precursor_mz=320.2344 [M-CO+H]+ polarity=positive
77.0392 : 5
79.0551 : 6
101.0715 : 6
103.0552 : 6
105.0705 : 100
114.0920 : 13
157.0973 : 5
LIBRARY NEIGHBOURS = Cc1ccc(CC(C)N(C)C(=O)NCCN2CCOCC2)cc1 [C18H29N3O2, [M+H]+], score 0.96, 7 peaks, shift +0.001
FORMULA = C19H29N3O3
DIAGNOSTIC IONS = 77.0392 = phenyl
SMILES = CN1CCOC(CNCc2ccccc2OCC(=O)N2CCCC2)C1
INSTRUMENT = Bruker timsTOF Pro 2
COLLISION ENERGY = 60 eV
CCS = 173.1
